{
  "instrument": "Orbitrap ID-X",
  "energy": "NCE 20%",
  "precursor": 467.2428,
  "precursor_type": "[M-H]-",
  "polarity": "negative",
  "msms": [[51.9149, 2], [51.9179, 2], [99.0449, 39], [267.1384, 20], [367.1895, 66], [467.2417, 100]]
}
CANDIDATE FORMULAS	C29H37FO2S (+0.5 ppm), C14H30F6N10O (-1.6 ppm), C28H36O6 (-2.4 ppm), C21H36ClF3N4O2 (+4.7 ppm), C16H36N8O6S (+4.8 ppm); 69 CHNOPSFCl formulas within 5 ppm
FORMULA	C28H36O6
NAME	clinofibrate
SMILES	OC(=O)C(C)(CC)Oc1ccc(C2(c3ccc(OC(C)(CC)C(=O)O)cc3)CCCCC2)cc1
